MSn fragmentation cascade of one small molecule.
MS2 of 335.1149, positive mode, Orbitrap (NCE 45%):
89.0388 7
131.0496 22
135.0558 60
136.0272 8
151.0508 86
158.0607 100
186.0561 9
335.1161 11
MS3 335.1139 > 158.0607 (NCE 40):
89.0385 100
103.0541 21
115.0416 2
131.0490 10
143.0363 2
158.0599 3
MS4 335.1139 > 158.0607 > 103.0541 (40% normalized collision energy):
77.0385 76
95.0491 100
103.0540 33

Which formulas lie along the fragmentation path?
C18H15N4O3+ -(C8H7N3O2)-> C10H8NO+ -(C2HNO)-> C8H7+
Precursor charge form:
[M+H]+
Composition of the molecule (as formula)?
C18H14N4O3
Canonical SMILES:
COc1ccc(-c2noc(-c3cc4ccccc4c(=O)n3C)n2)cn1
